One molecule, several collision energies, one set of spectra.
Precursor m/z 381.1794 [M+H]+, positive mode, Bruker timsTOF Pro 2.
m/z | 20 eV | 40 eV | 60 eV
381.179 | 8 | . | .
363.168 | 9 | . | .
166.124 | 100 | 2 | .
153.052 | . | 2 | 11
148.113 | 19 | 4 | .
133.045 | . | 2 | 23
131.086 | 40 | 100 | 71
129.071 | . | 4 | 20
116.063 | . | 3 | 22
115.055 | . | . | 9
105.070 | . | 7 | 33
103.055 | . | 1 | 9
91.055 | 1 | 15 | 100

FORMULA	C20H23F3N2O2
SMILES	CC(NC(=O)NCC(O)CCc1ccccc1)c1ccc(C(F)(F)F)cc1
